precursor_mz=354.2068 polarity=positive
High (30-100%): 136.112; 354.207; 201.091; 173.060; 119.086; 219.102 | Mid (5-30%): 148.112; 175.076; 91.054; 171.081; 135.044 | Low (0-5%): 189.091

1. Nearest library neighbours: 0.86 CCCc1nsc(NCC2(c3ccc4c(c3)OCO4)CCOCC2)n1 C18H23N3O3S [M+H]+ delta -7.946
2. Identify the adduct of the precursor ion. [M+H]+
3. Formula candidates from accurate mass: C14H29ClFN5O2 (+0.4 ppm), C15H27N7OS (-0.7 ppm), C22H27NO3 (+1.2 ppm); 16 CHNOPSFCl formulas within 5 ppm
4. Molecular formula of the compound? C22H27NO3
5. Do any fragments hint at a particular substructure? 91.054 = benzyl/tropylium
6. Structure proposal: CC(CNCC1(c2ccc3c(c2)OCO3)CCOCC1)c1ccccc1
7. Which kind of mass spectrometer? Orbitrap ID-X
8. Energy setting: NCE 20
